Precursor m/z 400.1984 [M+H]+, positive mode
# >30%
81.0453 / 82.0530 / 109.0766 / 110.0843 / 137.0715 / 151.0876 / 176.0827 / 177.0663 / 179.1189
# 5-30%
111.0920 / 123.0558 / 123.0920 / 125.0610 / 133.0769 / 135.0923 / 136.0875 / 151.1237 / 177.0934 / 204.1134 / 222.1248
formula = C20H25N5O4
smiles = C1CCOC(c2nccn2CC)C1Nc1nc(-c2ccc(OC)c(OC)c2)no1
instrument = Bruker timsTOF Pro 2
collision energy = 60 eV
ccs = 200.3
